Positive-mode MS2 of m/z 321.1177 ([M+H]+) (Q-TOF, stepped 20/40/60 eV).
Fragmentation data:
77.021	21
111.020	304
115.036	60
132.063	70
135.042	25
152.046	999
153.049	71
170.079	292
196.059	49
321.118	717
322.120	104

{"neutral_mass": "320.1096", "precursor_ion": "C12H16F3N4O3+", "fragments": "196.059 C7H9F3NO2+; 170.079 C6H11F3NO+; 132.063 C6H8F2N+; 115.036 C6H5F2+", "formula": "C12H15F3N4O3", "smiles": "COc1cc(NC(=O)N2CCC(O)(C(F)(F)F)CC2)ncn1", "name": "4-hydroxy-N-(6-methoxypyrimidin-4-yl)-4-(trifluoromethyl)piperidine-1-carboxamide"}
